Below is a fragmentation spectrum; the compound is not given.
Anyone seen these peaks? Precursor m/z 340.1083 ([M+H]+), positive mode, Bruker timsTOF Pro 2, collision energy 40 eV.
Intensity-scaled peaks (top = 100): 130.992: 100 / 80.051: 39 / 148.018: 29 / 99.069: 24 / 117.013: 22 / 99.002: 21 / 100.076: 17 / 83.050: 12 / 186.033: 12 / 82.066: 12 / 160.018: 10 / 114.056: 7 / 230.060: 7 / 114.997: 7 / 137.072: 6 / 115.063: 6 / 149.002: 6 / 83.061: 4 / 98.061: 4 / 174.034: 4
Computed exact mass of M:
339.1001
Molecular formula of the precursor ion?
C13H18N5O4S+
Main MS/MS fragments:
130.992 C3H3N2O2S+; 100.076 C5H10NO+; 80.051 C5H6N+
Annotate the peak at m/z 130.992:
C3H3N2O2S+
To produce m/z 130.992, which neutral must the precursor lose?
C10H15N3O2
Give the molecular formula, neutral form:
C13H17N5O4S
Calc. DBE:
8
Which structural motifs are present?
sulfonamide; imidazole
Annotated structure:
C1CC(c2nc(C3CC3)no2)OC1CNS(=O)(=O)c1c[nH]cn1
